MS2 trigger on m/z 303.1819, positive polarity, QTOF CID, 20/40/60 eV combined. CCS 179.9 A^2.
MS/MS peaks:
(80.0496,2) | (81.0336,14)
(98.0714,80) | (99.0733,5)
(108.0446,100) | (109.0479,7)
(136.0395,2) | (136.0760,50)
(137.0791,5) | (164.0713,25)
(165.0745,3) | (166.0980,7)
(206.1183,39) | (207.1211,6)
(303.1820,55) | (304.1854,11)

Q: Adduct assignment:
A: [M+H]+
Q: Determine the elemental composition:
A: C16H22N4O2
Q: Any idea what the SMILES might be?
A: c1cc(NC(=O)CC(C)n2nc(C)nc2C)ccc1OCC
Q: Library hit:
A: 3-(3,5-dimethyl-1H-1,2,4-triazol-1-yl)-N-(4-ethoxyphenyl)butanamide
